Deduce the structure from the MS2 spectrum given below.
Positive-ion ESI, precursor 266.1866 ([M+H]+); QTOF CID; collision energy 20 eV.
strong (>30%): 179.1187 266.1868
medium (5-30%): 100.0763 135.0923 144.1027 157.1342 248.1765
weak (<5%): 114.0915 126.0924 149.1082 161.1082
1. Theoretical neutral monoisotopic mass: 265.1790
2. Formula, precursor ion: C14H24N3O2+
3. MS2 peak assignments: 248.1765 C14H22N3O+; 179.1187 C10H15N2O+; 144.1027 C7H14NO2+
4. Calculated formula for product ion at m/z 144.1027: C7H14NO2+
5. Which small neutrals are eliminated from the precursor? H2O (water) to 248.1765, C4H9NO (morpholine) to 179.1187
6. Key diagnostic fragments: 100.0763 = methylene-morpholinium
7. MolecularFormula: C14H23N3O2
8. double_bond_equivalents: 5
9. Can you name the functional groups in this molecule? alcohol, tertiary amine, aniline nitrogen, pyridine, morpholine
10. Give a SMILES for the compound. Cc1cccc(N(C)CC(O)CN2CCOCC2)n1
11. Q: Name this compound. 1-[methyl(6-methylpyridin-2-yl)amino]-3-(morpholin-4-yl)propan-2-ol
